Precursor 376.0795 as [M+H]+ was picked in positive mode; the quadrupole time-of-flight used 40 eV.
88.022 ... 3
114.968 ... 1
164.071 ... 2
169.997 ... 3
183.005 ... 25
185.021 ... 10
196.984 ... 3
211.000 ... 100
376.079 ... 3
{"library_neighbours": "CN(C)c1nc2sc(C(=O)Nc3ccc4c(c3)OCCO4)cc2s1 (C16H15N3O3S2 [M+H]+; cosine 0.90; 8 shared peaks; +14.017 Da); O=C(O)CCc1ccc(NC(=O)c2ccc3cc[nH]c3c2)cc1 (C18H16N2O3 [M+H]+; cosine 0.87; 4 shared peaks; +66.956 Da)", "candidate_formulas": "C17H17N3O3S2 (+2.9 ppm), C13H21F3NO2PS2 (+5.0 ppm), C14H19ClFN5S2 (-8.6 ppm); 142 CHNOPSFCl formulas within 10 ppm", "formula": "C17H17N3O3S2", "precursor_ion": "C17H18N3O3S2+", "smiles": "CN(C)c1nc2sc(C(=O)Nc3ccc4c(c3)OCCCO4)cc2s1"}
